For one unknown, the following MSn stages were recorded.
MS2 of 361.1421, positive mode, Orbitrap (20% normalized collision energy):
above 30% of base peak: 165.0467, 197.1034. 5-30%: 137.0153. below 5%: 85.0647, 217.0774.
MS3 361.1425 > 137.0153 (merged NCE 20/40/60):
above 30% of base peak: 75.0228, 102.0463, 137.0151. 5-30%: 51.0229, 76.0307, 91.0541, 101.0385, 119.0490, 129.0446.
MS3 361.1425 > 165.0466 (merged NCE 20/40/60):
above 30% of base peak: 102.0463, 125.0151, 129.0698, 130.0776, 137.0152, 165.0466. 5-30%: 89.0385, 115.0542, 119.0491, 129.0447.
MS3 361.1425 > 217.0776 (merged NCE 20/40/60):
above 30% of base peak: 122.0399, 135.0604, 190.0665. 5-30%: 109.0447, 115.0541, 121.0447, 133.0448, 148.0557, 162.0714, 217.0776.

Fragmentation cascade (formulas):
C18H22ClN4O2+ -(C10H16N4O2)-> C8H6Cl+
C18H22ClN4O2+ -(C8H12N4O2)-> C10H10Cl+
ADDUCT	[M+H]+
FORMULA	C18H21ClN4O2
SMILES	CC1(Cn2cc(C(=O)NC3(c4ccc(Cl)cc4)CCC3)nn2)COC1
NAME	N-[1-(4-chlorophenyl)cyclobutyl]-1-[(3-methyloxetan-3-yl)methyl]-1H-1,2,3-triazole-4-carboxamide
